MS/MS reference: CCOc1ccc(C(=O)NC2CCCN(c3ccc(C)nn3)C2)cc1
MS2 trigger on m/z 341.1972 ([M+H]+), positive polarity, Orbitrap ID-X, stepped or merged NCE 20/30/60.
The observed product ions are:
149.0596 100 C9H9O2+
121.0281 97 C7H5O2+
341.1969 58 C19H25N4O2+
176.1183 22 C10H14N3+
122.0709 6 C6H8N3+
111.0437 6
70.0649 5 C4H8N+
148.0866 4 C8H10N3+
124.0866 3 C6H10N3+
65.0383 3 C5H5+
188.1068 3 C12H14NO+
